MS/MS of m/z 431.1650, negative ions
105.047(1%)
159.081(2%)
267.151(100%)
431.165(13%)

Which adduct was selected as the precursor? [M+HCOO]-
Candidate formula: C21H26N2O3S
Which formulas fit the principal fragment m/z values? 267.151 C17H19N2O-
Propose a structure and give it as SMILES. CC(C)(CC(=O)N(Cc1cccnc1)C1CCS(=O)(=O)C1)c1ccccc1
Instrument: Bruker timsTOF Pro 2
Which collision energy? stepped 20/40/60 eV
CCS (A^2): 196.5
